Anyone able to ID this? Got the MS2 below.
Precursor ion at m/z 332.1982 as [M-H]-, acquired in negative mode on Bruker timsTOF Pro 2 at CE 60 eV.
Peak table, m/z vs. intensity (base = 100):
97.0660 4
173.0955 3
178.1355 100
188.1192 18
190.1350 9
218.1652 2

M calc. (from [M-H]-): 332.1982 + 1.0073 = 333.2055 Da
Of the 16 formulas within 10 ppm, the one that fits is C18H27N3O3 (+0.7 ppm, RDBE 7).
Top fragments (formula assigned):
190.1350 C11H16N3-, loss of C7H10O3
188.1192 C11H14N3-, loss of C7H12O3
178.1355 C10H16N3-, loss of C8H10O3
97.0660 C6H9O-, loss of C12H17N3O2
The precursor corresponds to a C18H27N3O3 species with structure Cc1nc(C(C)(C)C)nc(N2CC3COCCC3(C(=O)O)C2)c1C.
Stereo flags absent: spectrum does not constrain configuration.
